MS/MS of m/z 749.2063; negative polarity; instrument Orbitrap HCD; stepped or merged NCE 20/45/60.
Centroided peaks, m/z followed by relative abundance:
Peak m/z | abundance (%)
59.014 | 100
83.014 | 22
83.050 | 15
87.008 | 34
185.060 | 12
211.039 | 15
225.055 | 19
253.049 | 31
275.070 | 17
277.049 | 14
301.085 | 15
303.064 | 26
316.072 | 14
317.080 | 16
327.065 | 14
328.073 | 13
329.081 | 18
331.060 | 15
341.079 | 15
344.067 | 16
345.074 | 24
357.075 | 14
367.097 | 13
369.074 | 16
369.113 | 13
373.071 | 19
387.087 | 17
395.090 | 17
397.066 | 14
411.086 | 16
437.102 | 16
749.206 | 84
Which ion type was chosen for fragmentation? [M-H]-
Precursor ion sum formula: C38H37O16-
What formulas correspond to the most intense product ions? 345.074 C21H13O5-, 253.049 C15H9O4-, 59.014 C2H3O2-
Which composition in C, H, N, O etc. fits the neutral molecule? C38H38O16
Resolved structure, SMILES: CC(=O)OC(C)C1C(C)(O)CC(=O)C23OC12C(=O)c1ccc(-c2ccc4c(c2O)C(O)C25OC2(C4=O)C(C(C)OC(C)=O)C(C)(O)CC5=O)c(O)c1C3O
What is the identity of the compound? Julichrome Q3-3
Source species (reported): Streptomyces afghaniensis
